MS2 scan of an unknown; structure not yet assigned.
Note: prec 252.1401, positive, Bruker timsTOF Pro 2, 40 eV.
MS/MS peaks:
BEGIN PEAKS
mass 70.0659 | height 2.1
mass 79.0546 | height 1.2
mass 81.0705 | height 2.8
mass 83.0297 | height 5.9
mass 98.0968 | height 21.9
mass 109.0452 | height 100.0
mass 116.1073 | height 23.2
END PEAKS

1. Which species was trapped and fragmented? [M+H]+
2. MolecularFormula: C14H18FNO2
3. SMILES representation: O=C(Cc1cccc(F)c1)N1CCCC(CO)C1
